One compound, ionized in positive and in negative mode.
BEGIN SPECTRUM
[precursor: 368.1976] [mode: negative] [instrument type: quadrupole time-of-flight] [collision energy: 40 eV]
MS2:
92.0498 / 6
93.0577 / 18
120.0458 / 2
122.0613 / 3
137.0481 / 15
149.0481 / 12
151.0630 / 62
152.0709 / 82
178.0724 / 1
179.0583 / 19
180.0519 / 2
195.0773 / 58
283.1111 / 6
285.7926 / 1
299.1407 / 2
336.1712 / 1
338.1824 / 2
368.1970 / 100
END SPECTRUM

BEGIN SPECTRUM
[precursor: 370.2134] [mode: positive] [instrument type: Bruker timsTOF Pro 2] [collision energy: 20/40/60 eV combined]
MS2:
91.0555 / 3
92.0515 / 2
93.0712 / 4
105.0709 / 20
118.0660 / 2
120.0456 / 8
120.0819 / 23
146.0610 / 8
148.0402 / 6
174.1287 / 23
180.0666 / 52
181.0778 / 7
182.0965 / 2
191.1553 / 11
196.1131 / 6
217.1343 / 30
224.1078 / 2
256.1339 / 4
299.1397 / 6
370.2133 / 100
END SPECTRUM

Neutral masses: 369.2049 from 368.1976 as [M-H]-, 369.2061 from 370.2134 as [M+H]+.
- Identify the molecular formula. C21H27N3O3
- Note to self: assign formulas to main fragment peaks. from the [M-H]- precursor, 195.0773 C9H11N2O3-, 179.0583 C9H9NO3-, 152.0709 C8H10NO2-, 151.0630 C8H9NO2-, 137.0481 C7H7NO2-
- Structure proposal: O(C)C(=O)c1c(C)[nH]c(C(=O)NCc2ccccc2CN2CCCC2)c1C
